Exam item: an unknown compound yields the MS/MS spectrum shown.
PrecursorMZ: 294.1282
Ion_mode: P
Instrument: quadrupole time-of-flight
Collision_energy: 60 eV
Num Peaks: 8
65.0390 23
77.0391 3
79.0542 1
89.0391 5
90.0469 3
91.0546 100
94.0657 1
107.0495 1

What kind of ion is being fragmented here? [M+H]+. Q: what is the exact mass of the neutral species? 293.1198. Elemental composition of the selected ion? C14H20N3O2S+. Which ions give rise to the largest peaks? 91.0546 C7H7+; 89.0391 C7H5+. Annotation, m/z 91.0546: C7H7+. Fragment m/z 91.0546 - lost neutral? C7H13N3O2S. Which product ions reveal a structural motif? 91.0546 = benzyl/tropylium; 77.0391 = phenyl. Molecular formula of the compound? C14H19N3O2S. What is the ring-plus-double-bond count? 7. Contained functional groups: sulfonamide; benzene ring; pyrazole. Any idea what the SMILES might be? Cc1cc(C)n(Cc2cccc(S(=O)(=O)N(C)C)c2)n1.
